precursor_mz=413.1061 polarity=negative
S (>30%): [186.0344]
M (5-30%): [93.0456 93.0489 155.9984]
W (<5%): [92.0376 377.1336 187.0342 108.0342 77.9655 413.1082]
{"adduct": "[M+Cl]-", "neutral_mass": "378.1362", "formula": "C17H22N4O4S", "fragments": "186.0344 C6H8N3O2S-, 93.0456 C5H5N2-, 92.0376 C5H4N2-", "name": "1-(4-hydroxy-1-phenylbutyl)-3-[5-(methylsulfamoyl)pyridin-2-yl]urea", "smiles": "CNS(=O)(=O)c1ccc(NC(=O)NC(CCCO)c2ccccc2)nc1", "instrument": "Bruker timsTOF Pro 2", "collision_energy": "stepped 20/40/60 eV", "ccs": "201.7"}
